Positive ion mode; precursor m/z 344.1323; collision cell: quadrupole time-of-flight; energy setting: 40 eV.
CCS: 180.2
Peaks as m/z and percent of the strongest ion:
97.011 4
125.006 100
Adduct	[M+H]+
Formula	C19H21NO3S
Fragments	125.006 C6H5OS+, 97.011 C5H5S+
Smiles	Cc1ccsc1C(=O)N1CCC(C(=O)OC)(c2ccccc2)CC1
Name	methyl 1-(3-methylthiophene-2-carbonyl)-4-phenylpiperidine-4-carboxylate
